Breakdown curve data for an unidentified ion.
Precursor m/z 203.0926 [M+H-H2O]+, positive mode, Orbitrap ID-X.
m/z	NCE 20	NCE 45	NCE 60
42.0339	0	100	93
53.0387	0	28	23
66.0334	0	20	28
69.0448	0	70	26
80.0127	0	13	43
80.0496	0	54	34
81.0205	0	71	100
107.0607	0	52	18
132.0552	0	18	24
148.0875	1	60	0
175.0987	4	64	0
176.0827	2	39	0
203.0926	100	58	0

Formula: C10H12N4O2
Smiles: Cc1cnn(-c2c(C(=O)O)c(C)nn2C)c1
